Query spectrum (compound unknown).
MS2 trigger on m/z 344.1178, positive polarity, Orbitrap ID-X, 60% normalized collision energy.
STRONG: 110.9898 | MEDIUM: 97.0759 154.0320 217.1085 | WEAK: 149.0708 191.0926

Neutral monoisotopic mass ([M+H]+): 344.1178 - 1.0073 = 343.1105 Da
Candidates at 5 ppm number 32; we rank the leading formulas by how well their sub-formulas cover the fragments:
C16H17N5O2S +0.7 ppm, 100%
C10H23Cl2N7S -2.2 ppm, 100%
C11H18ClN9S +3.2 ppm, 100%
Coverage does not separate C16H17N5O2S from C10H23Cl2N7S; the formula is C16H17N5O2S (+0.7 ppm, RDBE 11).
Here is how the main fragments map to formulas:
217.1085 C11H13N4O+, loss of C5H5NOS
154.0320 C7H8NOS+, loss of C9H10N4O
110.9898 C5H3OS+, loss of C11H15N5O
97.0759 C5H9N2+, loss of C11H9N3O2S
Fragment-to-structure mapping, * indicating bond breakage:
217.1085 *CCn1nc(-n2nc(C)cc2C)ccc1=O
154.0320 *CCNC(=O)c1cccs1
110.9898 *C(=O)c1cccs1
97.0759 *n1nc(C)cc1C
Formula C16H17N5O2S - structure Cc1cc(C)n(-c2ccc(=O)n(CCNC(=O)c3cccs3)n2)n1.
